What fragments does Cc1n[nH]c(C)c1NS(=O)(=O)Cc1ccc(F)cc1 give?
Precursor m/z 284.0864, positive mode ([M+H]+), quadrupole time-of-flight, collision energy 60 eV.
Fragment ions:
69.0448:2 70.0526:20 83.0289:27 89.0387:3[C7H5+] 109.0449:100[C7H6F+] 110.0708:7[C5H8N3+]
